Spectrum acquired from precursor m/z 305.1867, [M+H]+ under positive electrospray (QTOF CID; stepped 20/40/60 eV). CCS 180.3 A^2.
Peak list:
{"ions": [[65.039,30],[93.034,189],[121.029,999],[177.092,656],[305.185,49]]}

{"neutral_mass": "304.1787", "precursor_ion": "C17H25N2O3+", "fragments": "177.092 C11H13O2+, 121.029 C7H5O2+, 93.034 C6H5O+", "formula": "C17H24N2O3", "rdbe": "7", "groups": "amide, benzene ring, piperidine", "smiles": "c1cc(C(=O)N2CCC(C(N)=O)CC2)ccc1OCC(C)C"}
